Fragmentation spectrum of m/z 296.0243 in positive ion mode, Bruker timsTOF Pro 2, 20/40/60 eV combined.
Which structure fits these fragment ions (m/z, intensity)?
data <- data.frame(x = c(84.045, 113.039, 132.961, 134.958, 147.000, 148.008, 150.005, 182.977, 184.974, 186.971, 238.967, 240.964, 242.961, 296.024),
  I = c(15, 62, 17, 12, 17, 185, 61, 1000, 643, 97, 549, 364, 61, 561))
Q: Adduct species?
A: [M+H]+
Q: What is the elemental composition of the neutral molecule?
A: C14H11Cl2NO2
Q: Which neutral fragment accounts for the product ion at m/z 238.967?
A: C3H7N
Q: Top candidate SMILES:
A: O=C(c1ccc(-c2cccc(Cl)c2Cl)o1)N1CCC1
